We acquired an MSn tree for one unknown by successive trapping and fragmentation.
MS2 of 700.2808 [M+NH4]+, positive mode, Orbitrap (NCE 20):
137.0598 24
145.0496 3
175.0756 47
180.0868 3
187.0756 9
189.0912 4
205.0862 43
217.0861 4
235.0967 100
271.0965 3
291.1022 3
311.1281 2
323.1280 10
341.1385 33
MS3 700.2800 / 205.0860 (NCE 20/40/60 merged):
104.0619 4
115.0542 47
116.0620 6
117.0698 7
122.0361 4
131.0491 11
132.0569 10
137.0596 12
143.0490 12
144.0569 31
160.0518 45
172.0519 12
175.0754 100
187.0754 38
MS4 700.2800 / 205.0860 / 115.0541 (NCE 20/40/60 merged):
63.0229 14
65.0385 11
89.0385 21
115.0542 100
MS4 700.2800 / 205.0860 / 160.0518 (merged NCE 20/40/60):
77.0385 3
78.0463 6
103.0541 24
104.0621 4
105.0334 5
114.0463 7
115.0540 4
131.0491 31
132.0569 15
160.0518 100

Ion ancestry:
C32H46NO16+, minus C20H33NO13 gives C12H13O3+, minus C3H6O3 gives C9H7+
C32H46NO16+, minus C20H33NO13 gives C12H13O3+, minus C2H5O gives C10H8O2+
Formula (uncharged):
C32H42O16
Compound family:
Lignans, neolignans and related compounds > Lignan glycosides
Translate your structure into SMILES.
COc1cc(C2OCC3C(c4ccc(OC5OC(CO)C(O)C(O)C5O)c(OC)c4)OCC23)ccc1OC1OC(CO)C(O)C(O)C1O
Annotated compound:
Pinoresinol diglucoside
